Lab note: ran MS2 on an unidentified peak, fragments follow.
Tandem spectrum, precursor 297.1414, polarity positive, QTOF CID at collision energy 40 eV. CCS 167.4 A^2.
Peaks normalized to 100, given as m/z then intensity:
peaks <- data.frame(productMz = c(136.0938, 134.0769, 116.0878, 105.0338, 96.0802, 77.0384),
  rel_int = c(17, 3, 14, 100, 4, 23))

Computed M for [M+H]+: 297.1414 - 1.0073 = 296.1341
Candidates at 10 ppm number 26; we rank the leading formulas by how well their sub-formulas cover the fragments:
C8H18F2N8S -0.7 ppm, 100%
C15H18F2N2O2 +1.7 ppm, 100%
C15H21FN2OS -5.9 ppm, 100%
C10H16N8O3 -1.4 ppm, 89%
C18H17FN2O +5.5 ppm, 88%
C15H18F2N2O2 and C8H18F2N8S tie on the fragments. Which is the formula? C15H18F2N2O2 (+1.7 ppm, RDBE 7).
Working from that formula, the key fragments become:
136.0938 C6H12F2N+, loss of C9H7NO2
116.0878 C6H11FN+, loss of C9H8FNO2
105.0338 C7H5O+, loss of C8H14F2N2O; benzoyl
96.0802 C6H10N+, loss of C9H9F2NO2
77.0384 C6H5+, loss of C9H14F2N2O2; phenyl
Structural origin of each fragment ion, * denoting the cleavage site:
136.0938 *N1CCC(F)(F)C(C)C1
105.0338 *C(=O)c1ccccc1
77.0384 *c1ccccc1
Answer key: N-[2-(4,4-difluoro-3-methylpiperidin-1-yl)-2-oxoethyl]benzamide (C15H18F2N2O2); SMILES CC1CN(C(=O)CNC(=O)c2ccccc2)CCC1(F)F
